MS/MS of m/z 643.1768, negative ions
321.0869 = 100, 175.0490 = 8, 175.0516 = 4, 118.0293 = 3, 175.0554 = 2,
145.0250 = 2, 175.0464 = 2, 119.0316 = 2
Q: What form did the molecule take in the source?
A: [2M-H]-
Q: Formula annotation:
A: C16H13F3N2O2
Q: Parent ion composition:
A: C32H25F6N4O4-
Q: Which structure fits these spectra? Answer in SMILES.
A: CNC(=O)c1ccc(NC(=O)c2ccc(C(F)(F)F)cc2)cc1
Q: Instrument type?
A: Bruker timsTOF Pro 2
Q: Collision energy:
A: 20/40/60 eV combined
Q: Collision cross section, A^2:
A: 242.9
